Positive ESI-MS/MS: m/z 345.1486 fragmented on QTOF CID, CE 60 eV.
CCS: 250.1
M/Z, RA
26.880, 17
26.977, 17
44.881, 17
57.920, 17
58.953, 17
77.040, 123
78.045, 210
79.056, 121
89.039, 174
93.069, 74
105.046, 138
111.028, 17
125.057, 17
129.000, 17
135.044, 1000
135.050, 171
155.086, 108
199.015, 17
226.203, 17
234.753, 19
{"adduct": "[M+NH4]+", "formula": "C15H21NO5S", "groups": "carboxylic acid; sulfonamide; benzene ring", "smiles": "O=C(O)c1cccc(CNS(=O)(=O)CCC2CCOCC2)c1"}
